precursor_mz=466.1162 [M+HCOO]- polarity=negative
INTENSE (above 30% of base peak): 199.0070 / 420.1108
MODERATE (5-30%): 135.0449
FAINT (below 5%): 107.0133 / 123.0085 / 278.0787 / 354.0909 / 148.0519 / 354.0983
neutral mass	421.1195
candidate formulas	C12H24FN3O10S (+3.2 ppm), C20H23NO7S (-3.6 ppm), C17H23F3N3O2PS (-4.9 ppm), C18H28ClNO4S2 (+7.5 ppm); 193 CHNOPSFCl formulas within 10 ppm
formula	C20H23NO7S
smiles	COc1ccc(OC)c(CNC(=O)CCS(=O)(=O)c2ccc3c(c2)OCCO3)c1
name	3-(2,3-dihydro-1,4-benzodioxine-6-sulfonyl)-N-[(2,5-dimethoxyphenyl)methyl]propanamide
instrument	Bruker timsTOF Pro 2
collision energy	20/40/60 eV combined
ccs	201.5
